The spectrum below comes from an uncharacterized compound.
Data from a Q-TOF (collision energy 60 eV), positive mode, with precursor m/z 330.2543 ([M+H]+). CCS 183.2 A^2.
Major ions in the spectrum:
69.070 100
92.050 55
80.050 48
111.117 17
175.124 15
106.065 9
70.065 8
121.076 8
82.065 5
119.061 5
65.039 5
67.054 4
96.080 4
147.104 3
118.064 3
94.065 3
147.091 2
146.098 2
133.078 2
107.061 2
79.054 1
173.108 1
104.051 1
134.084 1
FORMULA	C20H31N3O
SMILES	CC(C)(C(=O)NC1CCN(Cc2ccncc2)CC1)C1CCCC1
NAME	2-cyclopentyl-2-methyl-N-{1-[(pyridin-4-yl)methyl]piperidin-4-yl}propanamide
